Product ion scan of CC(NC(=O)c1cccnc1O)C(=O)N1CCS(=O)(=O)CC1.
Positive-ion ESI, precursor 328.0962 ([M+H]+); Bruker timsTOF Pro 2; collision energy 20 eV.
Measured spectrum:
193.0614 42 C9H9N2O3+
165.0666 100 C8H9N2O2+
122.0247 11 C6H4NO2+
Ion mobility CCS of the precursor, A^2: 176.1
